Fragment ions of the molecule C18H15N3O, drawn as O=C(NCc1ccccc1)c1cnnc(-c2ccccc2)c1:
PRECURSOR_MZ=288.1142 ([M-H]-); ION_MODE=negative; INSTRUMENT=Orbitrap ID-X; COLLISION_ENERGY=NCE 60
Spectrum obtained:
peaks = {
    52.0188: 14,
    101.0392: 25,
    127.0548: 100,
    155.0609: 10
}
